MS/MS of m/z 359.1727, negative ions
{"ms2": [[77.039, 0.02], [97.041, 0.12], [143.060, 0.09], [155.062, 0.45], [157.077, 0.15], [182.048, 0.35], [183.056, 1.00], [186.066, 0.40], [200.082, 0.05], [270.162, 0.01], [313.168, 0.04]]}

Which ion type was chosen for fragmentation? [M+HCOO]-
Formula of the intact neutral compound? C17H22N4O2
Main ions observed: 186.066 C10H8N3O-, 183.056 C11H7N2O-, 155.062 C10H7N2-
What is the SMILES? c1(C(N)=O)cn(CC(=O)NC(C)(C)CC)nc1-c1ccccc1
MS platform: Bruker timsTOF Pro 2
Collision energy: 40 eV
CCS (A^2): 186.7
